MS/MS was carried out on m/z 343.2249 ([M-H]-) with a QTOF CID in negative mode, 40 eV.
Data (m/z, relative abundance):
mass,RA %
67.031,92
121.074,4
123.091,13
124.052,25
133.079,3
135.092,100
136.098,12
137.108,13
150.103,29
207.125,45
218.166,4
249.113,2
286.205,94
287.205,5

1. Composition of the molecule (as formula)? C18H28N6O
2. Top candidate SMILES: CC(C)(C)c1n[nH]cc1CN1CCCC(n2ccc(C(=O)NC)n2)C1
